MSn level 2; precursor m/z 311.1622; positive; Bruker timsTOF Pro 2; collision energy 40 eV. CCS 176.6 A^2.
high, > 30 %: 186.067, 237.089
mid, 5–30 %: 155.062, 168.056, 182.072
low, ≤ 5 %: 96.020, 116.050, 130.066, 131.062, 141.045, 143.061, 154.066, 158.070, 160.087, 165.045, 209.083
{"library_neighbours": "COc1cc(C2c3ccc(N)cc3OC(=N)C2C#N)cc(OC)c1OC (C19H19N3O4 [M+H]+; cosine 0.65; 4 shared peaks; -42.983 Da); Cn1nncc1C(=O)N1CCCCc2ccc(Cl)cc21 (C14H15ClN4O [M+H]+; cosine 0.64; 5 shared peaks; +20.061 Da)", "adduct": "[M+H]+", "neutral_mass": "310.1542", "formula": "C16H18N6O", "rdbe": "11", "groups": "amide, benzene ring, pyrazole", "smiles": "CC(C)(C)n1cnc(C(=O)Nc2ccccc2-c2cc[nH]n2)n1"}
